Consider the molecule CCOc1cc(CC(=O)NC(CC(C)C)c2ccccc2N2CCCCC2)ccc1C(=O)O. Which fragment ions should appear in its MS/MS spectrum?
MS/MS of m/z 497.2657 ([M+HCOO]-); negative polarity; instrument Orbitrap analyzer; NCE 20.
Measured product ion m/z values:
strong (>30%): 451.2580 [C27H35N2O4-] 407.2684 [C26H35N2O2-] 379.2371 [C24H31N2O2-] 135.0810 [C9H11O-]
medium (5-30%): 107.0498 [C7H7O-]
